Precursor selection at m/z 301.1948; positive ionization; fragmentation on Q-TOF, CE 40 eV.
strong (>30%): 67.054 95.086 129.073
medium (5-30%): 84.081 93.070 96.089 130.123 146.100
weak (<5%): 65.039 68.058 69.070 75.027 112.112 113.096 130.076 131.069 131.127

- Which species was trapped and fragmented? [M+H]+
- Deduce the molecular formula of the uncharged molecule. C15H28N2O2S
- SMILES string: CCSC1CCC(NC(=O)NC2CCCCC2CO)C1
